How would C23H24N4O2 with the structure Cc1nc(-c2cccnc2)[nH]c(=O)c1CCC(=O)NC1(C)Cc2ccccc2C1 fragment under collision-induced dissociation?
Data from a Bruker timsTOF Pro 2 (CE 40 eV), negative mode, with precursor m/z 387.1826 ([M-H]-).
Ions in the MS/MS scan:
W, ≤ 5 %	186.0671,198.0682,214.0984,221.0831,237.0779
M, 5–30 %	199.0752,225.0547,239.0943,257.1050
S, > 30 %	212.0834,240.0780,387.1840
